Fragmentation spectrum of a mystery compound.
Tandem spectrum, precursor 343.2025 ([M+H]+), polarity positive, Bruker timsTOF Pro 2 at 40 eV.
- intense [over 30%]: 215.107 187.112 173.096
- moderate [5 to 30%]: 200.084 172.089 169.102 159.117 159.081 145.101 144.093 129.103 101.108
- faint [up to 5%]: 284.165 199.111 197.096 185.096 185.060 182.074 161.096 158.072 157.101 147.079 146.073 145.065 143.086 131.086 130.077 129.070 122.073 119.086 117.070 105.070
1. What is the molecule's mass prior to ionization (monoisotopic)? 342.1943
2. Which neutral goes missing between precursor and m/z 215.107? C6H12N2O
3. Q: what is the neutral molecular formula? C20H26N2O3
4. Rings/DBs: 9
5. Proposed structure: Cc1cc2c(cc1C)C1(CCO2)CC1C(=O)N1CCCN(C)C(=O)C1
